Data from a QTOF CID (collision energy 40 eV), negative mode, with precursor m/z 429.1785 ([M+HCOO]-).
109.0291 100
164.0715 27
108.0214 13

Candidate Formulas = C20H24N4O4 (+1.4 ppm), C12H29ClN8O2S (-5.1 ppm), C13H26F6N4S (+5.4 ppm), C18H29F4O2P (-10.0 ppm); 83 CHNOPSFCl formulas within 10 ppm
Formula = C20H24N4O4
Rdbe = 11
Smiles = O=C(NCc1cccnc1N1CCOCC1)NCC1COc2ccccc2O1
Name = 3-[(2,3-dihydro-1,4-benzodioxin-2-yl)methyl]-1-{[2-(morpholin-4-yl)pyridin-3-yl]methyl}urea
